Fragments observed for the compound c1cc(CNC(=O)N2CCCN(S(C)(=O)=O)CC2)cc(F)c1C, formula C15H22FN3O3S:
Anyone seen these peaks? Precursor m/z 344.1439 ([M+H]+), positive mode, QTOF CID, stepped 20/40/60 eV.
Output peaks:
- pico m/z 68.050, int. 2
- pico m/z 70.066, int. 2
- pico m/z 77.039, int. 2
- pico m/z 99.092, int. 13
- pico m/z 101.108, int. 22
- pico m/z 103.055, int. 3
- pico m/z 123.061, int. 27
- pico m/z 126.079, int. 2
- pico m/z 151.054, int. 2
- pico m/z 179.086, int. 100
- pico m/z 205.065, int. 6
- pico m/z 222.092, int. 2
- pico m/z 344.145, int. 7
Collision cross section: 173.6
